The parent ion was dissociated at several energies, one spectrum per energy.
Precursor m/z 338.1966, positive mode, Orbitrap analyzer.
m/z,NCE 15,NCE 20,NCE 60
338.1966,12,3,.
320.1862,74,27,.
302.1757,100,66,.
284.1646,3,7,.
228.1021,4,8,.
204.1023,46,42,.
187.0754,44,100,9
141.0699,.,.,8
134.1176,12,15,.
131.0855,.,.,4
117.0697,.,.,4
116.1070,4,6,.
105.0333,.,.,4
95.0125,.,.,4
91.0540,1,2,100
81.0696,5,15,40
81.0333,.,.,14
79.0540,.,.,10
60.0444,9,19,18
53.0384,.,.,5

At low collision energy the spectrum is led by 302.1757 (C18H24NO3+); at high energy, 91.0540 (C7H7+) takes over.
Adduct: [M+H]+
Fragments: 320.1862 C18H26NO4+, 302.1757 C18H24NO3+, 204.1023 C12H14NO2+, 187.0754 C12H11O2+, 134.1176 C6H16NO2+, 91.0540 C7H7+, 81.0696 C6H9+, 81.0333 C5H5O+
Formula: C18H27NO5
Class: Benzene and substituted derivatives
Smiles: CC(C)(O)CC(CO)NC(=O)CC(O)CC(=O)Cc1ccccc1
